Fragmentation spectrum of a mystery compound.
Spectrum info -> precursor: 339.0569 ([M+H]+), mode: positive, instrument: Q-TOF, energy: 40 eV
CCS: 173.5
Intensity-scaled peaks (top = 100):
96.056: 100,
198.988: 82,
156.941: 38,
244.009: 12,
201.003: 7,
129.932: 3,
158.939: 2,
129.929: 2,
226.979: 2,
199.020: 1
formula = C12H15BrN6O
smiles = CC(C)c1ncc(Br)c(C(=O)NC(C)c2nc[nH]n2)n1
